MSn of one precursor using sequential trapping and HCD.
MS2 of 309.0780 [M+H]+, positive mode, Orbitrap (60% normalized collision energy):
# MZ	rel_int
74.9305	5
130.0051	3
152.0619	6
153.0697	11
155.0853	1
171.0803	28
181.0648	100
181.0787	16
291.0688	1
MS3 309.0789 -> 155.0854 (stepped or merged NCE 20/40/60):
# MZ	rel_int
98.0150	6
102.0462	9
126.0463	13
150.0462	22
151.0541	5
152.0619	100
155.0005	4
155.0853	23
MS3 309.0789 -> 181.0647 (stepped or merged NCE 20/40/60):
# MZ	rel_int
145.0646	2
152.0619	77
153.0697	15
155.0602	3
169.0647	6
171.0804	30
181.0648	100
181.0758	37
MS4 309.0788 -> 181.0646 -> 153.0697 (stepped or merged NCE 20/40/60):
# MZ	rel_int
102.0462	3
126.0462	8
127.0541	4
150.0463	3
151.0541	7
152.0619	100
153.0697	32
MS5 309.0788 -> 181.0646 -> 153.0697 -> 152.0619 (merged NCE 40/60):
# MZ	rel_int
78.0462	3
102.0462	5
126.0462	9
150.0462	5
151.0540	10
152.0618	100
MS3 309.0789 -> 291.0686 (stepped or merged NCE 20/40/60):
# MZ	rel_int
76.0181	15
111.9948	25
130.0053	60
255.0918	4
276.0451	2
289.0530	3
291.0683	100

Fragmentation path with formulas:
C18H14ClN2O+ -(C6H3ClN2O)-> C12H11+
C18H14ClN2O+ -(C5H5ClN2)-> C13H9O+ -(CO)-> C12H9+ -(H)-> C12H8+
C18H14ClN2O+ -(H2O)-> C18H12ClN2+
formula: C18H13ClN2O
smiles: c1ccc2c(C(=O)Nc3ccc(Cl)cn3)ccc3c2c1CC3
name: N-(5-chloro-2-pyridinyl)-1,2-dihydro-5-acenaphthylenecarboxamide
